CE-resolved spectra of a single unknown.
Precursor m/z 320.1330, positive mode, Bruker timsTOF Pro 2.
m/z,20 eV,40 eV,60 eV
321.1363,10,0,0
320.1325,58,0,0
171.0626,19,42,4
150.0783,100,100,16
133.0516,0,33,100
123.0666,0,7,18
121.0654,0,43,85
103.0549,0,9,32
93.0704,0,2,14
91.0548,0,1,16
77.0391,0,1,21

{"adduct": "[M+H]+", "fragments": "171.0626 C9H9F2O+, 121.0654 C8H9O+, 93.0704 C7H9+, 77.0391 C6H5+", "formula": "C15H15F2N5O", "smiles": "CC(Nc1ncnc2nn(C)cc12)c1ccc(OC(F)F)cc1"}
